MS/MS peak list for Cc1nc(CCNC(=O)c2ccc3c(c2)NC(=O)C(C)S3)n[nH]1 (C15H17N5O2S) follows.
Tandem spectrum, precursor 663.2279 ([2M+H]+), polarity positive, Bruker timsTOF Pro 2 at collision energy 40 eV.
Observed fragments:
# above 30% of base peak
332.1173 [C15H18N5O2S+]
# below 5%
266.9972
Collision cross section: 236.3
